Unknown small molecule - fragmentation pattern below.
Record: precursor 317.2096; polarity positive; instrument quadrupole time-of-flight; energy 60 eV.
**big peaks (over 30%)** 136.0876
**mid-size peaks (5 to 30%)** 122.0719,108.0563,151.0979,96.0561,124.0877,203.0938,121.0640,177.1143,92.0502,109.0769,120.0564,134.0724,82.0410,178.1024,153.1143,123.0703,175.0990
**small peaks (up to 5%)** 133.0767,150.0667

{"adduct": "[M+H]+", "formula": "C16H24N6O", "smiles": "CCOc1cc(N2CCCC(c3nncn3C(C)C)C2)ncn1", "name": "4-ethoxy-6-{3-[4-(propan-2-yl)-4H-1,2,4-triazol-3-yl]piperidin-1-yl}pyrimidine"}
